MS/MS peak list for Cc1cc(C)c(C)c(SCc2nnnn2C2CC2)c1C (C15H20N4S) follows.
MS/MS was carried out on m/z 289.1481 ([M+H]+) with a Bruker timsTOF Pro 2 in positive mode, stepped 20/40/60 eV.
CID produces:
| m/z | rel_int |
| ----- | ----- |
| 91.0556 | 6 |
| 105.0708 | 9 |
| 115.0554 | 3 |
| 117.0708 | 4 |
| 118.0782 | 3 |
| 119.0865 | 9 |
| 131.0866 | 5 |
| 133.1021 | 37 |
| 135.1178 | 12 |
| 145.1017 | 3 |
| 146.1095 | 4 |
| 148.0345 | 2 |
| 149.0427 | 7 |
| 163.0582 | 6 |
| 164.0661 | 13 |
| 179.0899 | 100 |
| 191.0776 | 4 |
| 206.1010 | 8 |
| 246.1316 | 9 |
| 289.1490 | 27 |
